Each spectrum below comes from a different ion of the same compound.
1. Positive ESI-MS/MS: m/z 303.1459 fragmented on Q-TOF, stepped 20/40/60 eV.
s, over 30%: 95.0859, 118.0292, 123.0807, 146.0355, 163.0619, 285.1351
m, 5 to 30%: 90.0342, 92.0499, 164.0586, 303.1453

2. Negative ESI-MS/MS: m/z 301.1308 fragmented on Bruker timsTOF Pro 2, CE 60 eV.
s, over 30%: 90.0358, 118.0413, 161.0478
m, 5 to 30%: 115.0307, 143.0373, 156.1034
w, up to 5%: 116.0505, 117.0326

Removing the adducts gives 302.1386 from 303.1459 as [M+H]+, 302.1381 from 301.1308 as [M-H]-.
FORMULA: C15H18N4O3
FRAGMENTS: from the [M-H]- precursor, 161.0478 C7H5N4O-, 156.1034 C8H14NO2-, 143.0373 C7H3N4-, 118.0413 C6H4N3-
SMILES: C1CCC(C(=O)O)C(C)(NC(=O)c2ccc3[nH]nnc3c2)C1
